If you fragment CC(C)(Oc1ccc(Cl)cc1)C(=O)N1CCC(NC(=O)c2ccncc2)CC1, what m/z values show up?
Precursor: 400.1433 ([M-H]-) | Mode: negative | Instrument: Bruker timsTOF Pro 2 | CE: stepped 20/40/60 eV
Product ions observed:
intense | 126.996 [C6H4ClO-], 400.144 [C21H23ClN3O3-]
moderate | 78.036 [C5H4N-], 121.041 [C6H5N2O-], 147.057 [C8H7N2O-], 202.098 [C11H12N3O-], 204.115 [C11H14N3O-], 272.141
faint | 137.072 [C7H9N2O-], 161.072 [C9H9N2O-]
